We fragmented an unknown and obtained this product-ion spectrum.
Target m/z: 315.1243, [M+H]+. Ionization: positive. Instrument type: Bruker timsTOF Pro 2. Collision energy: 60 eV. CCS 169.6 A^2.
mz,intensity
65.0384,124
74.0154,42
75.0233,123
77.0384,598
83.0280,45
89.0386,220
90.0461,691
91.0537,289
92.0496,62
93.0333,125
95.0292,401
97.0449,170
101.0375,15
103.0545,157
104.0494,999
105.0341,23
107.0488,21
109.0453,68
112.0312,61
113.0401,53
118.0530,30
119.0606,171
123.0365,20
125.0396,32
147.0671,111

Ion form [M+H]+; neutral M computed as 315.1243 - 1.0073 = 314.1170.
47 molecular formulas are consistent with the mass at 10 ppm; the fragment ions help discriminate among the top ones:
C9H12F2N10O +2.1 ppm, 100%
C16H15FN4O2 -2.8 ppm, 100%
C14H14F4N4 +5.0 ppm, 100%
C12H11FN10 +5.7 ppm, 100%
The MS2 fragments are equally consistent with C16H15FN4O2 and with C14H14F4N4; C16H15FN4O2 is the formula (-2.8 ppm, RDBE 11).
Fragment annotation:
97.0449 C6H6F+, loss of C10H10N4O2
95.0292 C6H4F+, loss of C10H12N4O2
91.0537 C7H7+, loss of C9H9FN4O2
89.0386 C7H5+, loss of C9H11FN4O2
77.0384 C6H5+, loss of C10H11FN4O2; phenyl
Rough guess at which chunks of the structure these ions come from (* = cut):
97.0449 *c1ccccc1F
95.0292 *c1ccccc1F
77.0384 *c1ccccc1
The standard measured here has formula C16H15FN4O2 and structure OC(COc1ccccc1F)Cn1nnc(-c2ccccc2)n1.
